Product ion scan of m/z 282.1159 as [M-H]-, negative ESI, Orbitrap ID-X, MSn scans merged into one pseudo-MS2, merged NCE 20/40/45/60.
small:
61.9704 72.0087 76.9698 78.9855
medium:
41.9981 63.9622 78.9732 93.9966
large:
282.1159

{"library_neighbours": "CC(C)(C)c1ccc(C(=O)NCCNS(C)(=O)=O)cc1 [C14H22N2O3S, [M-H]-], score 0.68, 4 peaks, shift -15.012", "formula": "C14H21NO3S", "fragments": "93.9966 CH4NO2S-, 78.9732 HNO2S-, 76.9698 CHO2S-, 63.9622 O2S-, 41.9981 CNO-", "diagnostic_ions": "41.9981 = cyanate", "smiles": "CC(C)Cc1ccc(C(C)C(=O)NS(C)(=O)=O)cc1", "name": "reparixin"}
